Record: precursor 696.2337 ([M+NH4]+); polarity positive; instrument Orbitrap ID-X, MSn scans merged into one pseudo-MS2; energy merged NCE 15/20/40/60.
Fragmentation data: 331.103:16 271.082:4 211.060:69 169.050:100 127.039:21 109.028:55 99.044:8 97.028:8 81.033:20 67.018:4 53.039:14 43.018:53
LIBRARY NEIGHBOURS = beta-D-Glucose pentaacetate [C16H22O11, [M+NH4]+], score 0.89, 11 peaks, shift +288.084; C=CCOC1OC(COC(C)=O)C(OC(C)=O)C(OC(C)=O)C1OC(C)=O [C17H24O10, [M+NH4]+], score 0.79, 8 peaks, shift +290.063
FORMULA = C28H38O19
FRAGMENTS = 211.060 C10H11O5+; 169.050 C8H9O4+; 127.039 C6H7O3+; 109.028 C6H5O2+; 43.018 C2H3O+
CLASS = Organic oxygen compounds > Organooxygen compounds > Carbohydrates and carbohydrate conjugates
NP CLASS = Carbohydrates / Saccharides / Disaccharides
NAME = Sucrose octaacetate
SMILES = CC(=O)OCC1OC(OC2(COC(C)=O)OC(COC(C)=O)C(OC(C)=O)C2OC(C)=O)C(OC(C)=O)C(OC(C)=O)C1OC(C)=O
